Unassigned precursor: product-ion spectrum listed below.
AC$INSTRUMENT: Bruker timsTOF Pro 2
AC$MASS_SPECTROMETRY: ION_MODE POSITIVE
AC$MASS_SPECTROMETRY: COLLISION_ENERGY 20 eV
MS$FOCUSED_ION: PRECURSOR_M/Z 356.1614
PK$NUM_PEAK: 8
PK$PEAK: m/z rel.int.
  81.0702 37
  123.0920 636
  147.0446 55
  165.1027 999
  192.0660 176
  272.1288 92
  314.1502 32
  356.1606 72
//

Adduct [M+H]+ -> M = 356.1614 - 1.0073 = 355.1541 Da
57 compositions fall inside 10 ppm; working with C19H21N3O4 (+2.6 ppm; RDBE 11).
Consistent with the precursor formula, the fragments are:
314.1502 C17H20N3O3+, loss of C2H2O
272.1288 C16H18NO3+, loss of C3H4N2O
192.0660 C10H10NO3+, loss of C9H12N2O
165.1027 C9H13N2O+, loss of C10H9NO3
147.0446 C9H7O2+, loss of C10H15N3O2
123.0920 C7H11N2+, loss of C12H11NO4
81.0702 C6H9+, loss of C13H13N3O4
Fragment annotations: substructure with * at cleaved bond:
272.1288 *C1(NC(=O)C2Cc3ccccc3C(=O)O2)CCCCC1
192.0660 *NC(=O)C1Cc2ccccc2C(=O)O1
165.1027 *C1(c2noc(C)n2)CCCCC1
147.0446 *C1Cc2ccccc2C(=O)O1
Name: N-[1-(5-methyl-1,2,4-oxadiazol-3-yl)cyclohexyl]-1-oxo-3,4-dihydro-1H-2-benzopyran-3-carboxamide; Formula: C19H21N3O4; SMILES: Cc1nc(C2(NC(=O)C3Cc4ccccc4C(=O)O3)CCCCC2)no1
